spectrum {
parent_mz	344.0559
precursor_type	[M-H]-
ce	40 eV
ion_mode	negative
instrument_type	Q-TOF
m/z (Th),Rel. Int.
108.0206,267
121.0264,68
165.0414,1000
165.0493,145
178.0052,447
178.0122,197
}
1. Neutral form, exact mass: 345.0629
2. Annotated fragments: 178.0052 C9H5ClNO-; 165.0414 C6H5N4O2-; 108.0206 C4H2N3O-
3. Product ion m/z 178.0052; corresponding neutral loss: C6H6N4O2
4. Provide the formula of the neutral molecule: C15H12ClN5O3
5. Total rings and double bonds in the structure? 12
6. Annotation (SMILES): NC(=O)Cn1ccc(NC(=O)c2cc(-c3cccc(Cl)c3)no2)n1
7. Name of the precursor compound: N-[1-(carbamoylmethyl)-1H-pyrazol-3-yl]-3-(3-chlorophenyl)-1,2-oxazole-5-carboxamide
